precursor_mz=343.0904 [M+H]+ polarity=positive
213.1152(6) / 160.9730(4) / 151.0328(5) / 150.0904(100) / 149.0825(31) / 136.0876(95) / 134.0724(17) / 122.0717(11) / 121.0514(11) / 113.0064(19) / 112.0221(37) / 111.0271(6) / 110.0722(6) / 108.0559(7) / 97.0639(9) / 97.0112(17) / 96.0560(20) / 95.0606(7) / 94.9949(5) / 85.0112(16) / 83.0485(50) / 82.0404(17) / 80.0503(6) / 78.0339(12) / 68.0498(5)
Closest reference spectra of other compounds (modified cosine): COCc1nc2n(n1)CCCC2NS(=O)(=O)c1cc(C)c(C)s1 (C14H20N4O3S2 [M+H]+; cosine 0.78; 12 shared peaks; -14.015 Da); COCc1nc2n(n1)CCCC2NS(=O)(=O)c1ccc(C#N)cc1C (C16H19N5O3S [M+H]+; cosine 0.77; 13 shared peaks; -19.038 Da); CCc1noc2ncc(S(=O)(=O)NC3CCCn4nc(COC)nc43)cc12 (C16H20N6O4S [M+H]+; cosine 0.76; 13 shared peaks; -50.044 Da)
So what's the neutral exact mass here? 342.0820
Formulas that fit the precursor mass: C11H19ClN2O8 (+0.4 ppm), C13H18N4O3S2 (+3.2 ppm), C19H19O2PS (-3.5 ppm), C8H19ClN8OS2 (+5.7 ppm), C10H14N8O4S (-8.0 ppm); 104 CHNOPSFCl formulas within 10 ppm
Give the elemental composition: C13H18N4O3S2
Which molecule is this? N-[2-(methoxymethyl)-5H,6H,7H,8H-[1,2,4]triazolo[1,5-a]pyridin-8-yl]-5-methylthiophene-2-sulfonamide
SMILES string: COCc1nc2n(n1)CCCC2NS(=O)(=O)c1ccc(C)s1
Instrument: Bruker timsTOF Pro 2
CE: 60 eV
Collision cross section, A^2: 175.6
